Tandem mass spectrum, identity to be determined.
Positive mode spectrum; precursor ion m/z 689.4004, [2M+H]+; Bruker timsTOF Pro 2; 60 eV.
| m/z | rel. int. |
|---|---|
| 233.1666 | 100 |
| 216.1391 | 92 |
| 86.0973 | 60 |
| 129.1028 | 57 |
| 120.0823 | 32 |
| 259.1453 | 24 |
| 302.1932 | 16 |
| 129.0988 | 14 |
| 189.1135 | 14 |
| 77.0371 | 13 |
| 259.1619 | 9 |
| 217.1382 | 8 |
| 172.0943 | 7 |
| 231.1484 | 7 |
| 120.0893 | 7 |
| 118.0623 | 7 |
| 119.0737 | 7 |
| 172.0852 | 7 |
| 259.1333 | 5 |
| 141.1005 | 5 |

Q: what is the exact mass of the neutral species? 344.1961
What's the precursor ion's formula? C34H49N12O4+
Label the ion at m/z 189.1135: C10H13N4+
Proposed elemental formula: C17H24N6O2
rdbe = 9
Which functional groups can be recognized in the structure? amide, urea, benzene ring
Inferred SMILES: c1(CNC(=O)C(CC(C)C)NC(N)=O)ccc(Cn2cncn2)cc1
